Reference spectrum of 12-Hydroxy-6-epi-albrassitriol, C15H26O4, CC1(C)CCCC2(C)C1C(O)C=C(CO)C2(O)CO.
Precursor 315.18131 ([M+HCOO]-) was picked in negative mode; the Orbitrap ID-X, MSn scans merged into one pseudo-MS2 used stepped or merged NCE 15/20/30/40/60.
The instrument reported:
315.17970 37 | 269.17451 65 (C15H25O4-) | 233.15383 17 (C15H21O2-) | 221.15397 33 (C14H21O2-) |
203.14343 38 (C14H19O-) | 191.14374 15 (C13H19O-) | 188.12029 14 (C13H16O-) | 44.99784 100
